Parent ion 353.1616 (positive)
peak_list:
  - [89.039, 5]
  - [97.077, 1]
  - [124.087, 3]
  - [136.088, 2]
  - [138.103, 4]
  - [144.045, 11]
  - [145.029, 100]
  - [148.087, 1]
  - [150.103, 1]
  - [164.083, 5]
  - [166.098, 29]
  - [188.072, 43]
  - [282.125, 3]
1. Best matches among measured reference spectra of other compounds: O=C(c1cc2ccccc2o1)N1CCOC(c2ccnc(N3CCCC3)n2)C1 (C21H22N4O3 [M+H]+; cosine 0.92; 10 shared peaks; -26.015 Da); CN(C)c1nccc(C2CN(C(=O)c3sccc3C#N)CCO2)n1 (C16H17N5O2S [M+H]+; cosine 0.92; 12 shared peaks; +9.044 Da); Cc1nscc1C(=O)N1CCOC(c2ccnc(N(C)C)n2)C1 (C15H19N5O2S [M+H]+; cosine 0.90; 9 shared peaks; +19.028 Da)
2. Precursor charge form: [M+H]+
3. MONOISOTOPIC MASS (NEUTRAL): 352.1535
4. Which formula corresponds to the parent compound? C19H20N4O3
5. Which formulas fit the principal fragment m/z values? 188.072 C11H10NO2+, 166.098 C8H12N3O+, 164.083 C8H10N3O+, 145.029 C9H5O2+, 144.045 C9H6NO+
6. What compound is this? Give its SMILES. n1ccc(C2CN(C(=O)c3cc4ccccc4o3)CCO2)nc1N(C)C
7. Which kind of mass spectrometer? Bruker timsTOF Pro 2
8. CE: 40 eV
9. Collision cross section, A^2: 187.7
